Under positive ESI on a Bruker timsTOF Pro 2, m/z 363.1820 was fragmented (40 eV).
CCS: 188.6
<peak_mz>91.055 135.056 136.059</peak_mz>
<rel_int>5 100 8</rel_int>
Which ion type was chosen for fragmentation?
[M+H]+
Composition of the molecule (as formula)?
C21H22N4O2
Neutral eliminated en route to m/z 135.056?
C14H16N2O
Hallmark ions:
91.055 = benzyl/tropylium
Substructure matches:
amide, benzene ring, pyridine, pyrazole
Candidate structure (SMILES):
Cc1cc(NC(=O)C2CCOC2c2cnn(Cc3ccccc3)c2)ccn1
